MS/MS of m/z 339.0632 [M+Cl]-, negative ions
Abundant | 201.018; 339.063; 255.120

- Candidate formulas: C10H17FN6S2 (-0.7 ppm), C16H16O6 (-2.9 ppm), C12H13ClN8 (-4.5 ppm), C9H21O9P (+4.9 ppm); 25 CHNOPSFCl formulas within 5 ppm
- What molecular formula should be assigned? C16H16O6
- What's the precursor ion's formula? C16H16ClO6-
- Compound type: Phenylpropanoids and polyketides > Coumarins and derivatives
- Natural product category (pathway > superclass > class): Shikimates and Phenylpropanoids; Coumarins; Furocoumarins
- Give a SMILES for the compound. CC(C)(O)C(O)COc1c2ccoc2cc2oc(=O)ccc12
- What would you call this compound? Oxypeucedanin
- Which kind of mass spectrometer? Orbitrap ID-X
- Energy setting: 15% (normalized)
